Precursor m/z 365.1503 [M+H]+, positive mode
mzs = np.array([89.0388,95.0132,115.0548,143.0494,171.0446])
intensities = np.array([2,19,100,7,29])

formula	C21H20N2O4
fragments	171.0446 C11H7O2+, 143.0494 C10H7O+, 115.0548 C9H7+, 95.0132 C5H3O2+
smiles	O=C(NC1CCN(C(=O)c2ccco2)CC1)c1cc2ccccc2cc1O
instrument	Bruker timsTOF Pro 2
collision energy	60 eV
ccs	184.1
